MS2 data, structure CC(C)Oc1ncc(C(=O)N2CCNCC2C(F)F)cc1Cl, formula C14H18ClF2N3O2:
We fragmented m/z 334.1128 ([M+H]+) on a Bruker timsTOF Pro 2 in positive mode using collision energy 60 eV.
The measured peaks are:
pk 72.984 57
pk 99.995 23 (C4H3ClN+)
pk 100.979 3
pk 127.990 93 (C5H3ClNO+)
pk 155.986 100 (C6H3ClNO2+)
